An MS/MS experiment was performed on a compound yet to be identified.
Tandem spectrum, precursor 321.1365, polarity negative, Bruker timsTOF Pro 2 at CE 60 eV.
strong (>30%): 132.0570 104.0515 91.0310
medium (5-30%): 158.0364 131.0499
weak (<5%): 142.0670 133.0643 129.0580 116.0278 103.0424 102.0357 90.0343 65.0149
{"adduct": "[M-H]-", "neutral_mass": "322.1430", "precursor_ion": "C18H17N4O2-", "formula": "C18H18N4O2", "smiles": "Cc1cccc(C)c1C(=O)NCC(=O)Nc1ccc2c[nH]nc2c1"}
